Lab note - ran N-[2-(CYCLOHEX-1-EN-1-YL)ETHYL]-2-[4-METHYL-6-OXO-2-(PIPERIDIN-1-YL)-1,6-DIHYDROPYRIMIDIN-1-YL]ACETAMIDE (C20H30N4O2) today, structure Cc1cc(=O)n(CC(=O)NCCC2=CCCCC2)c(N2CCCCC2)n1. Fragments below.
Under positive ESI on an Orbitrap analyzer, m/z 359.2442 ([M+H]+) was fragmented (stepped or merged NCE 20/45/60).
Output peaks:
**>30%** 359.2441 [C20H31N4O2+], 194.1286 [C10H16N3O+]
**5-30%** 176.1181 [C10H14N3+], 234.1239 [C12H16N3O2+], 84.0442 [C4H6NO+]
**<5%** 206.1288 [C11H16N3O+], 111.0914, 67.0540 [C5H7+]
